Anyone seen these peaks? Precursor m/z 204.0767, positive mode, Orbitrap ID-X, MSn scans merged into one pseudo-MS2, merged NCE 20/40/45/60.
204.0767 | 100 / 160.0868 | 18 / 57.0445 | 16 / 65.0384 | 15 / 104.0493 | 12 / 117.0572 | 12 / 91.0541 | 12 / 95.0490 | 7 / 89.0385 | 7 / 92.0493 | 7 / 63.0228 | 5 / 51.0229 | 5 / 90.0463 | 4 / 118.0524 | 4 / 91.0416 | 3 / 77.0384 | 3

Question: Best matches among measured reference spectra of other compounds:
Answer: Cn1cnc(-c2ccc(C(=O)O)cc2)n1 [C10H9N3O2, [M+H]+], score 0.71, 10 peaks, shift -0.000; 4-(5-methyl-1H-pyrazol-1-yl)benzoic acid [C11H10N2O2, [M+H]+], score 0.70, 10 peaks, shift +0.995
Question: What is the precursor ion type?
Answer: [M+H]+
Question: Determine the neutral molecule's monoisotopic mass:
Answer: 203.0695
Question: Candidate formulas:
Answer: C10H9N3O2 (-0.3 ppm), C5H10ClN7 (+4.0 ppm), C5H12F3N3S (-4.8 ppm); 4 CHNOPSFCl formulas within 5 ppm
Question: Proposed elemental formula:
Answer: C10H9N3O2
Question: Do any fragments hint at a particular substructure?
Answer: 77.0384 = phenyl
Question: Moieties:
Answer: carboxylic acid; benzene ring
Question: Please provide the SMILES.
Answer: Cn1ncnc1-c1ccc(C(=O)O)cc1
Question: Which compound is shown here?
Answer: 4-(1-methyl-1H-1,2,4-triazol-5-yl)benzoic acid
